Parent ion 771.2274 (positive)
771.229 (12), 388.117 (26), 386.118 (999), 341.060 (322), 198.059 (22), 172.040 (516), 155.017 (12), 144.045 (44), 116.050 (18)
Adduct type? [2M+H]+. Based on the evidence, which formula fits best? C19H19N3O4S. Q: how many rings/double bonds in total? 12. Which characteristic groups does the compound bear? amide, sulfonamide, benzene ring, pyridine. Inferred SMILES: CN(C)S(=O)(=O)c1ccccc1CNC(=O)c1cc(O)nc2ccccc12. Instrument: Bruker timsTOF Pro 2. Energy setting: 20/40/60 eV combined. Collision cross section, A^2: 261.8.
